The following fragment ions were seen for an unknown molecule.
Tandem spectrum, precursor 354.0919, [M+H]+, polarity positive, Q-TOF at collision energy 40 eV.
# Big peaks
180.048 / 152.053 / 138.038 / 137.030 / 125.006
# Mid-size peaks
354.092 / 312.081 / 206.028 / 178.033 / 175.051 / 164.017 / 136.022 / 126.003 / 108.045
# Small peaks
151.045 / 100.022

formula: C18H15N3O3S
smiles: Cc1ccc(-c2nc(C)c(C(=O)Nc3ccc4oc(C)nc4c3)s2)o1
name: 4-methyl-N-(2-methyl-1,3-benzoxazol-5-yl)-2-(5-methylfuran-2-yl)-1,3-thiazole-5-carboxamide
